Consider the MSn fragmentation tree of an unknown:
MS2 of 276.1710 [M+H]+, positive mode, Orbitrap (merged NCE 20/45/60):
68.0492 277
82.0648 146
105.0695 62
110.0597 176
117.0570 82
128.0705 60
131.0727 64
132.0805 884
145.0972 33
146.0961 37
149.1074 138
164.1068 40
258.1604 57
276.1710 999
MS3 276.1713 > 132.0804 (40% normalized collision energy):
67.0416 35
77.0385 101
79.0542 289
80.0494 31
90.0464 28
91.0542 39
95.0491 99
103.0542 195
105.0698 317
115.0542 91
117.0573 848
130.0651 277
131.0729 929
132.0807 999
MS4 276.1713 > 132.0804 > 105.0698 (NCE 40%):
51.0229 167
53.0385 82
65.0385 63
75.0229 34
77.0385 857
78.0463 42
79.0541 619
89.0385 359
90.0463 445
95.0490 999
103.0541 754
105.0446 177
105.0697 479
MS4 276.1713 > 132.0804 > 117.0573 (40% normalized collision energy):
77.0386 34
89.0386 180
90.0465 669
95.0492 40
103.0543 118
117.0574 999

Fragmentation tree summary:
C15H22N3O2+ -(C6H12N2O2)-> C9H10N+ -(CHN)-> C8H9+
C15H22N3O2+ -(C6H12N2O2)-> C9H10N+ -(CH3)-> C8H7N+
Determine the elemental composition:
C15H21N3O2
Canonical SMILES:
O=C(CC1CNCC1O)NCc1cncc2c1CCC2
